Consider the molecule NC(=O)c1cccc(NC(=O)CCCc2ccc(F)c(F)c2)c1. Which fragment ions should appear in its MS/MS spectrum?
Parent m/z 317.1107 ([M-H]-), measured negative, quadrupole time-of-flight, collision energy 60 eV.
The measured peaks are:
92.0509:57 117.0455:3 127.0361:5 132.0449:3 135.0571:100
